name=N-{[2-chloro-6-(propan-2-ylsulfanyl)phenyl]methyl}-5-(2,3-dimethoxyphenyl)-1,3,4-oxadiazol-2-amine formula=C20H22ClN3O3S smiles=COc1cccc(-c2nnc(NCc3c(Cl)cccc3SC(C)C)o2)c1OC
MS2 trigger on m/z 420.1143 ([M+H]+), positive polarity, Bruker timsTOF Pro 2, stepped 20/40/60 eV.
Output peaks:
strong (>30%): 156.9882 [C7H6ClS+] 199.0351 [C10H12ClS+] 420.1157 [C20H23ClN3O3S+]
medium (5-30%): 159.0037 [C7H8ClS+] 165.0535
weak (<5%): 73.0117 [C3H5S+] 149.0429 [C9H9S+] 163.0609 164.0650 [C10H12S+] 378.0684 [C17H17ClN3O3S+]
Collision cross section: 200.2
